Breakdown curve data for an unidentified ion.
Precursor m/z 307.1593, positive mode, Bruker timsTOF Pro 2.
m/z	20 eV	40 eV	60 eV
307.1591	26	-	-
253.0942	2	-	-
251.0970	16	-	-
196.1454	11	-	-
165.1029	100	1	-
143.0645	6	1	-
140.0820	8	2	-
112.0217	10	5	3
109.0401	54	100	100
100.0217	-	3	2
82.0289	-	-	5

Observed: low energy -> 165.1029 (C9H13N2O+) base peak; high energy -> 109.0401 (C5H5N2O+) base peak.
1. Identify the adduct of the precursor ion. [M+H]+
2. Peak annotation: 251.0970 C11H15N4OS+; 196.1454 C10H18N3O+; 165.1029 C9H13N2O+; 112.0217 C5H6NS+; 109.0401 C5H5N2O+
3. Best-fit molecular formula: C15H22N4OS
4. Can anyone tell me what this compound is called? 1-tert-butyl-N,5-dimethyl-N-[2-(1,3-thiazol-2-yl)ethyl]-1H-pyrazole-4-carboxamide
5. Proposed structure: Cc1c(C(=O)N(C)CCc2nccs2)cnn1C(C)(C)C
